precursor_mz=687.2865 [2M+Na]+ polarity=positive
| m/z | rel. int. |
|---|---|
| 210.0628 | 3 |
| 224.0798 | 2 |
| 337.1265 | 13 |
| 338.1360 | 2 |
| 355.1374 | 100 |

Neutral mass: 332.1485. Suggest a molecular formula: C16H20N4O4. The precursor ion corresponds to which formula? C32H40N8NaO8+. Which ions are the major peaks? 355.1374 C16H20N4NaO4+, 337.1265 C16H18N4NaO3+. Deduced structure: CC(=O)N1CCOCC1C(=O)NCCn1c(=O)[nH]c2ccccc21. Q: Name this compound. 4-acetyl-N-[2-(2-oxo-2,3-dihydro-1H-1,3-benzodiazol-1-yl)ethyl]morpholine-3-carboxamide. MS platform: Bruker timsTOF Pro 2. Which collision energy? 60 eV. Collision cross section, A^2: 246.7.
